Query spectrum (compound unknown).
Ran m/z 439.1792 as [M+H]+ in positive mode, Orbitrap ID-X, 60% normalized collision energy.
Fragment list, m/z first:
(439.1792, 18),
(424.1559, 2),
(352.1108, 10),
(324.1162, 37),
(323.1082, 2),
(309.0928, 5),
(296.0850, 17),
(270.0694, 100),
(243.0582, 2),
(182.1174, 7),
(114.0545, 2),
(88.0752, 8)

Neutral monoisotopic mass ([M+H]+): 439.1792 - 1.0073 = 438.1719 Da
Mass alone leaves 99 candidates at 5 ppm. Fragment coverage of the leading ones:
C15H22N10O6 -1.0 ppm, 100%
C23H26N4O3S -1.5 ppm, 100%
C14H26N6O10 +2.0 ppm, 100%
Fragment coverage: C23H26N4O3S equals C15H22N10O6. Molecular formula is C23H26N4O3S (-1.5 ppm, RDBE 13).
Product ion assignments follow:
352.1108 C19H18N3O2S+, loss of morpholine (C4H9NO)
324.1162 C18H18N3OS+, loss of C5H9NO2
296.0850 C16H14N3OS+, loss of C7H13NO2
270.0694 C14H12N3OS+, loss of C9H15NO2
182.1174 C10H16NO2+, loss of C13H11N3OS
88.0752 C4H10NO+, loss of C19H17N3O2S
Structural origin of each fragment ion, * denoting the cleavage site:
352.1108 *C(=O)C1CCN(c2nc3ccc(-c4ccc(OC)cc4)nc3s2)CC1
324.1162 *C1CCN(c2nc3ccc(-c4ccc(OC)cc4)nc3s2)CC1
182.1174 *CCC(CC*)C(=O)N1CCOCC1
88.0752 *N1CCOCC1
Best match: 4-{1-[5-(4-METHOXYPHENYL)-[1,3]THIAZOLO[5,4-B]PYRIDIN-2-YL]PIPERIDINE-4-CARBONYL}MORPHOLINE (C23H26N4O3S), SMILES COc1ccc(-c2ccc3nc(N4CCC(C(=O)N5CCOCC5)CC4)sc3n2)cc1
